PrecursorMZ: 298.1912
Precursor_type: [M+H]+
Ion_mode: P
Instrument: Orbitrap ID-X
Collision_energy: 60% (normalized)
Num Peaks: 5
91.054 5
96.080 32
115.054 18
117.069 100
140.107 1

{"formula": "C18H23N3O", "smiles": "c1ccc2c(c1)CCC2c1noc(CCC2CCCNC2)n1"}
